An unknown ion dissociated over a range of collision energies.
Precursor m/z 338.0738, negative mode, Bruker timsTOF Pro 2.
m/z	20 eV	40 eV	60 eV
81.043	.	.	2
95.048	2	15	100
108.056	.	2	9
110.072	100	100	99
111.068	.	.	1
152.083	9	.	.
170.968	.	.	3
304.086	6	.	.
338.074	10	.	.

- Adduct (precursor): [M-H]-
- Assign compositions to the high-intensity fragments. 110.072 C5H8N3-
- Give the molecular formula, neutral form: C15H18ClN3O2S
- Compound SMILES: COc1ccc(CSCC(=O)Nc2cc(C)nn2C)cc1Cl
